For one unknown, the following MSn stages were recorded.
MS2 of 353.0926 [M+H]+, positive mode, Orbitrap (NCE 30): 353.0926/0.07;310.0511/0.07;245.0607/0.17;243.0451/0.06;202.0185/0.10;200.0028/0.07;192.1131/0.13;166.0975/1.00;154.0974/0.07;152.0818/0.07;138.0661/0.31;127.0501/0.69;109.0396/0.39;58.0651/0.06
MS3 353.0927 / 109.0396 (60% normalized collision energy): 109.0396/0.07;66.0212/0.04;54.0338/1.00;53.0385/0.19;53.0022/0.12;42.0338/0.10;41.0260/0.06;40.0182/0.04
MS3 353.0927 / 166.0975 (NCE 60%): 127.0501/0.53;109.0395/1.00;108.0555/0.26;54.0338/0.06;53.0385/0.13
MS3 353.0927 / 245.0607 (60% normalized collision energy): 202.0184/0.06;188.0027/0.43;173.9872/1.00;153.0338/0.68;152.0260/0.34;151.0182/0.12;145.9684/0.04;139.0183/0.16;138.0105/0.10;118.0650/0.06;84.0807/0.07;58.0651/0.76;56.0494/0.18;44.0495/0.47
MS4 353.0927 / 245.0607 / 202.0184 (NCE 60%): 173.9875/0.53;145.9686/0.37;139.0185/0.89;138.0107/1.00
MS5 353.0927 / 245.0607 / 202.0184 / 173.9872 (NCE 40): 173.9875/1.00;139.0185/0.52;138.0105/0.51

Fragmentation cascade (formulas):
C16H19Cl2N4O+, minus C11H14Cl2N2 gives C5H5N2O+
C16H19Cl2N4O+, minus C8H7Cl2N gives C8H12N3O+
C16H19Cl2N4O+, minus C5H4N2O gives C11H15Cl2N2+, minus C2H5N gives C9H10Cl2N+, minus C2H4 gives C7H6Cl2N+
Question: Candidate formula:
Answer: C16H18Cl2N4O
Question: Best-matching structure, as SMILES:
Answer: c1(C(=O)N2CCCN(c3ccc(Cl)c(Cl)c3)CC2)cc(C)[nH]n1
